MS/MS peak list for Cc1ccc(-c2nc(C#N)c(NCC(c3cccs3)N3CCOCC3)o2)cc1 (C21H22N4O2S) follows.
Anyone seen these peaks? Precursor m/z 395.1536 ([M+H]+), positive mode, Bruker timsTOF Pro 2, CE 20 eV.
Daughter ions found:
88.076 0.13 C4H10NO+
136.022 0.08 C7H6NS+
148.022 0.06 C8H6NS+
163.033 0.26 C8H7N2S+
191.028 1.00
308.086 0.18 C17H14N3OS+
395.155 0.06 C21H23N4O2S+
Collision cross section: 198.7
